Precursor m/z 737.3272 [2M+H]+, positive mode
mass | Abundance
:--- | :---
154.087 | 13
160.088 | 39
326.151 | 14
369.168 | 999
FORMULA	C18H20N6O3
FRAGMENTS	369.168 C18H21N6O3+
GROUPS	amide, methoxy, aniline nitrogen, benzene ring
SMILES	COc1ccc(OC)c(NC(=O)CNc2cccc(-n3nnnc3C)c2)c1
NAME	N-(2,5-dimethoxyphenyl)-2-{[3-(5-methyl-1H-1,2,3,4-tetrazol-1-yl)phenyl]amino}acetamide
INSTRUMENT	Bruker timsTOF Pro 2
COLLISION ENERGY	20 eV
CCS	250.3
